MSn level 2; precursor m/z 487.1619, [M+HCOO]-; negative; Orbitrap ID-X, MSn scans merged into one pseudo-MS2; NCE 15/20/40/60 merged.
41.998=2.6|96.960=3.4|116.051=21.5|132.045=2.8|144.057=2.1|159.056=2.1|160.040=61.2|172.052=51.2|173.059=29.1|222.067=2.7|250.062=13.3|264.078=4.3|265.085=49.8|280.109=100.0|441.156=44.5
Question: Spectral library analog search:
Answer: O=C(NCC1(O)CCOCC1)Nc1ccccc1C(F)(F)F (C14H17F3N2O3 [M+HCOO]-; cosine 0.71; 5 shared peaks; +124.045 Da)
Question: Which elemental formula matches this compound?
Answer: C25H22N4O4
Question: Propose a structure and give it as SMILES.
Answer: COc1ccc(-n2c(C)nc3ccc(NC(=O)CNC(=O)c4ccccc4)cc3c2=O)cc1
